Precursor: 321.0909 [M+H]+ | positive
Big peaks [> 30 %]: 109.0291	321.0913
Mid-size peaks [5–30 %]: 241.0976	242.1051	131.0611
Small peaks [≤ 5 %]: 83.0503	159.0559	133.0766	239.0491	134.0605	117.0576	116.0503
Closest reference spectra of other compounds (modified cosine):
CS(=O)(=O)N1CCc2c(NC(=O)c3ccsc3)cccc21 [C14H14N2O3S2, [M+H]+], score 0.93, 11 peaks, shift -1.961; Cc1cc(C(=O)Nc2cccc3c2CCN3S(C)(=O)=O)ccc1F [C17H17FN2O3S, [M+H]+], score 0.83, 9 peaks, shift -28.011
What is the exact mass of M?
320.0831
Molecular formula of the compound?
C15H16N2O4S
Write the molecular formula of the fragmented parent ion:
C15H17N2O4S+
Major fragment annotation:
242.1051 C14H14N2O2+; 241.0976 C14H13N2O2+; 159.0559 C9H7N2O+; 131.0611 C8H7N2+; 109.0291 C6H5O2+; 83.0503 C5H7O+
Substructures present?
amide, aniline nitrogen, sulfonamide, benzene ring, furan
2D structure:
Cc1occc1C(=O)Nc1cccc2c1CCN2S(C)(=O)=O
Record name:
N-(1-methanesulfonyl-2,3-dihydro-1H-indol-4-yl)-2-methylfuran-3-carboxamide
Instrument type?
Bruker timsTOF Pro 2
Collision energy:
stepped 20/40/60 eV
CCS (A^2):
175.7
